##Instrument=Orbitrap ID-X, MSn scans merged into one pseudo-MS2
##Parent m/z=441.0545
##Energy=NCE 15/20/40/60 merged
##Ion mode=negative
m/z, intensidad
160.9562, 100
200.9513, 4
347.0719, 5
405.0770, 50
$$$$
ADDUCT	[M+Cl]-
FORMULA	C20H20Cl2N2O3
PRECURSOR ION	C20H20Cl3N2O3-
NEUTRAL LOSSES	ClH (hydrogen chloride) to 405.0770
SMILES	O=C(COc1ccc(Cl)cc1Cl)Nc1ccc(C(=O)N2CCCCC2)cc1
